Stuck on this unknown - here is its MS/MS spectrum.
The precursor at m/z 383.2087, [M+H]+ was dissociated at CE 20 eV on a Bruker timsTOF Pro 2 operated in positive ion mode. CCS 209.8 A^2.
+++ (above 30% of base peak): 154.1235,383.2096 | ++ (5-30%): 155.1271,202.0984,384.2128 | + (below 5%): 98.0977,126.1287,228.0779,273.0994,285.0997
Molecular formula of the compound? C21H26N4O3. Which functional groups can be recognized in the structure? amide; benzene ring; pyrimidine. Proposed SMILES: Cc1cc(Oc2ncccn2)ccc1NC(=O)C(=O)N1CC(C)CCCC1C.
